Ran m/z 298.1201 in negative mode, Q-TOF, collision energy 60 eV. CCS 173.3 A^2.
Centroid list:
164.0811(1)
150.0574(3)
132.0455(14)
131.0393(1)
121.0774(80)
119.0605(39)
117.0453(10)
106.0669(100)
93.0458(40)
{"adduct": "[M-H]-", "neutral_mass": "299.1270", "precursor_ion": "C16H16N3O3-", "fragments": "132.0455 C8H6NO-, 121.0774 C7H9N2-, 119.0605 C7H7N2-, 106.0669 C7H8N-, 93.0458 C5H5N2-", "formula": "C16H17N3O3", "rdbe": "10", "groups": "carboxylic acid, amide, benzene ring, pyrazole", "smiles": "Cc1cc(C(=O)O)ccc1NC(=O)c1n[nH]c2c1CCCC2", "name": "3-methyl-4-(4,5,6,7-tetrahydro-1H-indazole-3-amido)benzoic acid"}
